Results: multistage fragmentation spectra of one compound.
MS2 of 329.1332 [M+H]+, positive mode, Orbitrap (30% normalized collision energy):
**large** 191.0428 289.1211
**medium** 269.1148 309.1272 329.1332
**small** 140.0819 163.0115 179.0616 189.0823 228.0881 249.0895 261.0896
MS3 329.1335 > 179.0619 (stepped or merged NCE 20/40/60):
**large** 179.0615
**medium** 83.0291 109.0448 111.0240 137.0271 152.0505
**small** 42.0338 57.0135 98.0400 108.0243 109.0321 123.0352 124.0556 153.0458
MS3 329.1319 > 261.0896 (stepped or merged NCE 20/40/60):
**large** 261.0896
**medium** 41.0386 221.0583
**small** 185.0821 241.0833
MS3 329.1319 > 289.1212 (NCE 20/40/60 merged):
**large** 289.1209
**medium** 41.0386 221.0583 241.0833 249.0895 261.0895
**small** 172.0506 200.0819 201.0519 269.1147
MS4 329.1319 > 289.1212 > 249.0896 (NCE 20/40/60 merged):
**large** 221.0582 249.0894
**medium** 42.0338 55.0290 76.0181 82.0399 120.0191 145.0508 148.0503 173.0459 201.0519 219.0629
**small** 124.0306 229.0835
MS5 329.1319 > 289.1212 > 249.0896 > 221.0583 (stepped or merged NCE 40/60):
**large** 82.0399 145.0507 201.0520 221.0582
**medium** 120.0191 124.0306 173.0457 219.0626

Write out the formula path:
C13H16F3N6O+ -(C2H6F2)-> C11H10FN6O+
C13H16F3N6O+ -(F2H2)-> C13H14FN6O+ -(C3H4)-> C10H10FN6O+ -(C2H4)-> C8H6FN6O+
1. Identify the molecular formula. C13H15F3N6O
2. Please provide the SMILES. CCn1cc(C(=O)Nc2nnc(C)n2C2CC2)c(C(F)(F)F)n1
